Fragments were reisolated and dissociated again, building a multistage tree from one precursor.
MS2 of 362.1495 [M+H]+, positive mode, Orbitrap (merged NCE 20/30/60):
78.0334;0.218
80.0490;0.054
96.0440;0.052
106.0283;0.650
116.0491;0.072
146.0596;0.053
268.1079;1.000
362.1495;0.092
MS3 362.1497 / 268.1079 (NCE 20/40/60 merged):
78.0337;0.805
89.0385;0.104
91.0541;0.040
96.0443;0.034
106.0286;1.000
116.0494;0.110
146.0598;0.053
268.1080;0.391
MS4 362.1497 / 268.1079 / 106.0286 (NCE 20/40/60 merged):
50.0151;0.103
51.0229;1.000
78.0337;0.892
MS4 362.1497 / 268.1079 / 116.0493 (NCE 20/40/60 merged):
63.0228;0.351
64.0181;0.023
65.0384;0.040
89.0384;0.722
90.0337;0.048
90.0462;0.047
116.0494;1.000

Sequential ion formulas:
C21H20N3O3+, minus C6H6O gives C15H14N3O2+, minus C9H10N2O gives C6H4NO+
C21H20N3O3+, minus C6H6O gives C15H14N3O2+, minus C7H8N2O2 gives C8H6N+
Q: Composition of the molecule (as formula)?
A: C21H19N3O3
Q: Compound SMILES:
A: COc1ccc(C=NNC(=O)c2cccnc2)cc1COc1ccccc1
